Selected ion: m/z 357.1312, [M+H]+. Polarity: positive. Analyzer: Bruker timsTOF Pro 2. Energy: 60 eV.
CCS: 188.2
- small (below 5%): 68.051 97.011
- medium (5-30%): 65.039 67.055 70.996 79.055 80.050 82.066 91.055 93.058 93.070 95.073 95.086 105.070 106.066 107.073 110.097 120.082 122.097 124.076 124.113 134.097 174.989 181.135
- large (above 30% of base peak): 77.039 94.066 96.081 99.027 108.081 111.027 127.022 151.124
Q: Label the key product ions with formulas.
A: 151.124 C9H15N2+, 111.027 C6H7S+, 108.081 C7H10N+, 99.027 C5H7S+, 94.066 C6H8N+
Q: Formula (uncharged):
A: C16H24N2O3S2
Q: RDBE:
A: 6
Q: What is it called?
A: rac-(3aR,6aS)-1-[(3,5-dimethylthiophen-2-yl)sulfonyl]-hexahydrospiro[furo[3,4-b]pyrrole-3,4'-piperidine]
Q: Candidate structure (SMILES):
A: Cc1cc(C)c(S(=O)(=O)N2CC3(CCNCC3)C3COCC32)s1
